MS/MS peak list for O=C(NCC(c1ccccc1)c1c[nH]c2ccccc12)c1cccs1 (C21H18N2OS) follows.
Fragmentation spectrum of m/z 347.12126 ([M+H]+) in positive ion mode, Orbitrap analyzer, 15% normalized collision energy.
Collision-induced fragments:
> 30 %: 220.11173 230.06305. 5–30 %: 110.98961. ≤ 5 %: 347.12094.
